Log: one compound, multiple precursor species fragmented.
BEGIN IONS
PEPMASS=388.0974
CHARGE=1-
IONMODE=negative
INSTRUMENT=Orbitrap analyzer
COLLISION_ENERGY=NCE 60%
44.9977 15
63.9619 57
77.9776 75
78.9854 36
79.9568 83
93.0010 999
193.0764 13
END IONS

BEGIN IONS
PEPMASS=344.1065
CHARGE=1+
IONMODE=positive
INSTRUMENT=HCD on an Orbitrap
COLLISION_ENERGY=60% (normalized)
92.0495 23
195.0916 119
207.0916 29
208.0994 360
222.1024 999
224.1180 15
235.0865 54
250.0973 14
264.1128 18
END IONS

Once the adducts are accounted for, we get 343.0992 from 388.0974 as [M+HCOO]-, 343.0992 from 344.1065 as [M+H]+.
Question: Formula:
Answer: C17H17N3O3S
Question: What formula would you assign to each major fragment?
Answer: from the [M+HCOO]- precursor, 93.0010 C2H5O2S-, 79.9568 O3S-, 78.9854 CH3O2S-, 77.9776 CH2O2S-, 63.9619 O2S-
Question: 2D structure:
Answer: CS(=O)(=O)CC(=O)NCc1ccc(-n2cnc3ccccc32)cc1
